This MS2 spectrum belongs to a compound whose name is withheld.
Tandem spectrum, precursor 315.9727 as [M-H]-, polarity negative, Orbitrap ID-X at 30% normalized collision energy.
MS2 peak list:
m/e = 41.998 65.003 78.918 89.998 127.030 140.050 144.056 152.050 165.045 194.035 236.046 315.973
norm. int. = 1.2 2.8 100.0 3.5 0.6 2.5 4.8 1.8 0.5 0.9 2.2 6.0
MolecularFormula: C13H8BrN3O2. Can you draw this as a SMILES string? N#Cc1ccc(C=NNC(=O)c2ccc(Br)o2)cc1. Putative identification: 5-bromo-N'-(4-cyanobenzylidene)-2-furohydrazide.
